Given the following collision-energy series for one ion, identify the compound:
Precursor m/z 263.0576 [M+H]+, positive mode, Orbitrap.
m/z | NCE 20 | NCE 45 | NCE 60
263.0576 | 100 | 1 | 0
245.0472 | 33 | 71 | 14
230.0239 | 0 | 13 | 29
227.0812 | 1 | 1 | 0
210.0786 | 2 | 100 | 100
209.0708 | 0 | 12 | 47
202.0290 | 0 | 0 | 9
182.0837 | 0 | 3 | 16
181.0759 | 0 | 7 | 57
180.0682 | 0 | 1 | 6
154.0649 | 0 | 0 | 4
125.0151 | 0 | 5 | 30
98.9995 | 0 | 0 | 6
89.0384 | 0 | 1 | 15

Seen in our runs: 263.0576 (C13H12ClN2O2+) tops the low-energy scan, 210.0786 (C13H10N2O+) tops the high-energy scan.
Fragment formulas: 245.0472 C13H10ClN2O+; 230.0239 C12H7ClN2O+; 210.0786 C13H10N2O+; 209.0708 C13H9N2O+; 182.0837 C12H10N2+; 181.0759 C12H9N2+; 125.0151 C7H6Cl+; 89.0384 C7H5+
Elemental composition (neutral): C13H11ClN2O2
Compound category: Pyridinecarboxylic acids and derivatives
Putative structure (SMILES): Cc1c(Cl)cccc1Nc1ncccc1C(=O)O
Any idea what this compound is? Clonixin
